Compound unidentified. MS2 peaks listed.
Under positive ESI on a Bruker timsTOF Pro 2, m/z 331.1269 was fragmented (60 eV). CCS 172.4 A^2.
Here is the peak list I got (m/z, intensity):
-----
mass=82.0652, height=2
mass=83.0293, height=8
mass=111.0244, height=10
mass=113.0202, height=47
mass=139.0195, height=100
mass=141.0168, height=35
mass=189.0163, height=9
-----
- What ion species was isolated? [M+H]+
- Precursor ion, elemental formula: C15H18F3N2O3+
- The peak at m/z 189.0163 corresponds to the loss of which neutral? C7H14N2O
- Molecular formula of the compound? C15H17F3N2O3
- Unsaturation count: 7
- Contained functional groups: amide, tertiary amine, benzene ring, morpholine, pyrrolidine, aryl fluoride
- Connectivity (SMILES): N1(C(=O)c2ccc(F)cc2OC(F)F)CC2OCCN(C)C2C1
